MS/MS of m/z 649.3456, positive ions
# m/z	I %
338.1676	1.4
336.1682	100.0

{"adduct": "[2M+Na]+", "neutral_mass": "313.1790", "formula": "C18H23N3O2", "instrument": "Bruker timsTOF Pro 2", "collision_energy": "stepped 20/40/60 eV", "ccs": "267.0"}
